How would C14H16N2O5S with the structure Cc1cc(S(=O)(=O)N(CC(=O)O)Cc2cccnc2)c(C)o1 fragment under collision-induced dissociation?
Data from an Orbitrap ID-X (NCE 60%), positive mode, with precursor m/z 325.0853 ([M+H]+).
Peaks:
+++ (>30%)	93.0570 [C6H7N+] 121.0757 [C7H9N2+]
++ (5-30%)	65.0383 [C5H5+] 92.0492 [C6H6N+] 94.0648 [C6H8N+] 107.0601 [C6H7N2+] 119.0601 [C7H7N2+]
+ (<5%)	43.0177 [C2H3O+] 67.0539 [C5H7+] 68.0492 104.0491 [C7H6N+] 111.0437
